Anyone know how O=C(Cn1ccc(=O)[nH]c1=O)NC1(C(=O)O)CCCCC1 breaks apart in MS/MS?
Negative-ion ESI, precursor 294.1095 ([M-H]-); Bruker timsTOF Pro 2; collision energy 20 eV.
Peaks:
111.0193   112
142.0870   174
151.0150   131
168.0666   195
207.1140   832
250.1194   60
251.1041   999
294.1097   714
